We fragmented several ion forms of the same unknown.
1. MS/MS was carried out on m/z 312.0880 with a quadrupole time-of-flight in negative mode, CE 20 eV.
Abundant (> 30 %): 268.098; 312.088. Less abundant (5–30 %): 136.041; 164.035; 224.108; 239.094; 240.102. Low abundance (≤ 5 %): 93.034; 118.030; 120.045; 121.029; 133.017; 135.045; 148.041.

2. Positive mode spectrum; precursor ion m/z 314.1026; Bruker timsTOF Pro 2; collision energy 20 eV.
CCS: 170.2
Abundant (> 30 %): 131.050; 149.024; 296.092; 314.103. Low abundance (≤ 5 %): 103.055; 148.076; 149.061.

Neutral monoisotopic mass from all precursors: 313.0953 from 312.0880 as [M-H]-; 313.0953 from 314.1026 as [M+H]+.
Q: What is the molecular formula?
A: C17H15NO5
Q: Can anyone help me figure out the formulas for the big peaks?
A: from the [M-H]- precursor, 268.098 C16H14NO3-, 240.102 C15H14NO2-, 224.108 C15H14NO-, 164.035 C8H6NO3-, 136.041 C7H6NO2-
Q: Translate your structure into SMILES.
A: O=C(O)c1ccc(CCNC(=O)c2cccc3c2OCO3)cc1
